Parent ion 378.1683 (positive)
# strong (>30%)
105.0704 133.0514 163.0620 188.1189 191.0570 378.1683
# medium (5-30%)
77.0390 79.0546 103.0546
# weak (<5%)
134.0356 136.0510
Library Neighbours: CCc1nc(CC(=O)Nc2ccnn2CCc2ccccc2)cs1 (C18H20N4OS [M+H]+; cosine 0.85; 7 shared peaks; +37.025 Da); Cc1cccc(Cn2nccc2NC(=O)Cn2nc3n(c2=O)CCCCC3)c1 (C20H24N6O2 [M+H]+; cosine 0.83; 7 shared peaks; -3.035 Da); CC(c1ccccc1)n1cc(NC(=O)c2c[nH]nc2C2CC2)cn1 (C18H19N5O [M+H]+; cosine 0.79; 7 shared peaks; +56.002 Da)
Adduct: [M+H]+
Formula: C19H19N7O2
Diagnostic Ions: 77.0390 = phenyl
Name: 2-{1-methyl-4-oxo-1H,4H,5H-pyrazolo[3,4-d]pyrimidin-5-yl}-N-[1-(2-phenylethyl)-1H-pyrazol-5-yl]acetamide
Smiles: Cn1ncc2c(=O)n(CC(=O)Nc3ccnn3CCc3ccccc3)cnc21
Instrument: Bruker timsTOF Pro 2
Collision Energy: 20/40/60 eV combined
Ccs: 189.3
